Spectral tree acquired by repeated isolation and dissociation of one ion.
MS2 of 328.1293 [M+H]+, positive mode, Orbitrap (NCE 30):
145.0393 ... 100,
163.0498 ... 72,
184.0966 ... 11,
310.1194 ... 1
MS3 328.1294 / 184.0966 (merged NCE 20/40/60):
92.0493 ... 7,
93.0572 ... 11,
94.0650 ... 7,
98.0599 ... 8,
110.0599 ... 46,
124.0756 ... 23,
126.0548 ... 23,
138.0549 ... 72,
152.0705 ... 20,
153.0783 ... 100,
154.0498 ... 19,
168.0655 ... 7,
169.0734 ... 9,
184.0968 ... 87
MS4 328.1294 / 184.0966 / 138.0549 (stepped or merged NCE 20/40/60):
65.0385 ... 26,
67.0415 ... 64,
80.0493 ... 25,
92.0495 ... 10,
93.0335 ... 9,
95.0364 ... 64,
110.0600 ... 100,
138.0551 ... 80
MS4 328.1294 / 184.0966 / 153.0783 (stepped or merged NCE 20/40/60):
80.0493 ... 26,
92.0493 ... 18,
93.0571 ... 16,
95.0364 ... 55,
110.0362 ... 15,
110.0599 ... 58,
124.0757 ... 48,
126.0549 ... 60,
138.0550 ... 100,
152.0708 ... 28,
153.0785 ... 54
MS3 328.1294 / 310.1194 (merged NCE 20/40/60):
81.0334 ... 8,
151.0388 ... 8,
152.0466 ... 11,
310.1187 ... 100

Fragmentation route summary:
C17H18N3O4+, minus C8H4N2O gives C9H14NO3+, minus C2H6O gives C7H8NO2+
C17H18N3O4+, minus C8H4N2O gives C9H14NO3+, minus CH3O gives C8H11NO2+
C17H18N3O4+, minus H2O gives C17H16N3O3+
- Which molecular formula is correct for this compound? C17H17N3O4
- Annotated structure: COc1cc(NC(=O)c2n[nH]c3ccccc23)cc(OC)c1OC
